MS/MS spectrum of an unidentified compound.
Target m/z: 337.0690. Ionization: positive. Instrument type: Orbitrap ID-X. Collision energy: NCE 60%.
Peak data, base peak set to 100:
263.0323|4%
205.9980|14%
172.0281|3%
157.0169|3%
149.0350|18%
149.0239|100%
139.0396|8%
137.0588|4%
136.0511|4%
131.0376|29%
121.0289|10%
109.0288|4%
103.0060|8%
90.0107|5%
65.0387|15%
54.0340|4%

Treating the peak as [M+H]+ leaves a neutral of 337.0690 - 1.0073 = 336.0617 Da.
Accurate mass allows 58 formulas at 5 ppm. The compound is C14H13ClN4O4 (-2.4 ppm, 10 rings plus double bonds).
The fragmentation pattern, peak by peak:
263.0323 C11H8ClN4O2+, loss of C3H6O2 (methyl acetate or propionic acid)
149.0350 C7H5N2O2+, loss of C7H9ClN2O2
149.0239 C8H5O3+, loss of C6H9ClN4O
131.0376 C5H8ClN2+, loss of C9H6N2O4
121.0289 C7H5O2+, loss of C7H9ClN4O2
109.0288 C6H5O2+, loss of C8H9ClN4O2
65.0387 C5H5+, loss of C9H9ClN4O4
Identity: N'-(1,3-benzodioxol-5-ylcarbonyl)-4-chloro-1,3-dimethyl-1H-pyrazole-5-carbohydrazide, C14H13ClN4O4, structure Cc1nn(C)c(C(=O)NNC(=O)c2ccc3c(c2)OCO3)c1Cl.
